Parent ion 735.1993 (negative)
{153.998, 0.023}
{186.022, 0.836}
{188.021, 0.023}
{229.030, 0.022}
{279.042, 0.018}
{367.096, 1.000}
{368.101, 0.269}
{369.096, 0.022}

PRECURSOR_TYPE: [2M-H]-. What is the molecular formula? C16H20N2O6S. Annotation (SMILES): CCC(NS(=O)(=O)c1ccc(C(=O)O)cc1OC)c1c(C)noc1C. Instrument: Bruker timsTOF Pro 2. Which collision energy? stepped 20/40/60 eV. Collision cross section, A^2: 267.2.
